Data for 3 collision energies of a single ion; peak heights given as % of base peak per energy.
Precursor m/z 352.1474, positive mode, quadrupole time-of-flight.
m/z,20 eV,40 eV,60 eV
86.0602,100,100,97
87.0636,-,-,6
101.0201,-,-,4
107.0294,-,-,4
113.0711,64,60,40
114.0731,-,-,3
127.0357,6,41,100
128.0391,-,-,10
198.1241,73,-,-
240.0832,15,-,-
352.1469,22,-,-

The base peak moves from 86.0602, C4H8NO+, at the lowest energy to 127.0357, C7H5F2+, at the highest.
Adduct	[M+H]+
Formula	C17H19F2N3O3
Smiles	CC(C)c1nnc(C2COCCN2C(=O)Cc2ccc(F)cc2F)o1
